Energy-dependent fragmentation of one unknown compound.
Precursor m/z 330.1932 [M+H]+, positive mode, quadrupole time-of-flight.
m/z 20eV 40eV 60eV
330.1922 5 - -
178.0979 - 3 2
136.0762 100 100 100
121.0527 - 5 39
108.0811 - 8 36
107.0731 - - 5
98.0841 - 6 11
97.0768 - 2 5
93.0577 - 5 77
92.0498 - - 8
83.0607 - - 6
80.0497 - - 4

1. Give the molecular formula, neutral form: C17H23N5O2
2. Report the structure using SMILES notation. CCc1c(C(=O)NC2CCC(=O)NC2c2ccnn2C)ccn1C
